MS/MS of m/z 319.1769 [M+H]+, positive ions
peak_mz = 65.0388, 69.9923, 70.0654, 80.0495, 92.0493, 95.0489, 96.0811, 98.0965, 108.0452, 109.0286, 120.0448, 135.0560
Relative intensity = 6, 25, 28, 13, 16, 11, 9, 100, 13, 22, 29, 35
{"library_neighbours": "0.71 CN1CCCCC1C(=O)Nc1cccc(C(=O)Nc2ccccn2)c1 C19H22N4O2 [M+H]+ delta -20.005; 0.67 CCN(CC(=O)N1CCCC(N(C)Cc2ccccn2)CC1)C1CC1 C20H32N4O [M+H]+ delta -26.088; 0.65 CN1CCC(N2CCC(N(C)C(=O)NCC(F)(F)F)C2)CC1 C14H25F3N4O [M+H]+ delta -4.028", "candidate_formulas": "C16H22N4O3 (+1.4 ppm), C13H26ClF3N2O (+3.3 ppm), C15H27ClN2O3 (-4.4 ppm); 24 CHNOPSFCl formulas within 10 ppm", "formula": "C16H22N4O3", "fragments": "135.0560 C7H7N2O+; 120.0448 C7H6NO+; 108.0452 C6H6NO+; 98.0965 C6H12N+; 95.0489 C6H7O+; 92.0493 C6H6N+; 80.0495 C5H6N+; 70.0654 C4H8N+", "rdbe": "8", "smiles": "Cc1occc1-c1cc(NC(=O)N(C)C2CCN(C)CC2)no1", "instrument": "Bruker timsTOF Pro 2", "collision_energy": "60 eV", "ccs": "180.5"}
